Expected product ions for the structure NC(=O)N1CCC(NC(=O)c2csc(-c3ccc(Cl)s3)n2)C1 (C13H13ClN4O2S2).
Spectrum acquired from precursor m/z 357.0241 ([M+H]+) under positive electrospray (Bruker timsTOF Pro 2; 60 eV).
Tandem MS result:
83.991:8 142.960:4 143.967:41 148.010:5 155.968:100 190.973:6 191.982:35 194.979:3 199.940:15 226.951:59 227.935:21 228.943:3
CCS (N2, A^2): 183.8
